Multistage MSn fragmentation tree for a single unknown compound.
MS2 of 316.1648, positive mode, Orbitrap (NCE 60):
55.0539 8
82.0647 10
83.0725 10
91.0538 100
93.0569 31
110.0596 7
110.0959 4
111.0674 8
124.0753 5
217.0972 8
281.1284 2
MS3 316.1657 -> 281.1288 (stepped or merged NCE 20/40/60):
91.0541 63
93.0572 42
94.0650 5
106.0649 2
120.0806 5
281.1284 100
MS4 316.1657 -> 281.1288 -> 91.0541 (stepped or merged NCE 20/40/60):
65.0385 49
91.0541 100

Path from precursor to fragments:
C17H22N3O3+ -(H5NO)-> C17H17N2O2+ -(C10H10N2O2)-> C7H7+
adduct	[M+H]+
formula	C17H21N3O3
smiles	NC(=O)C1CCN(C2CC(=O)N(Cc3ccccc3)C2=O)CC1
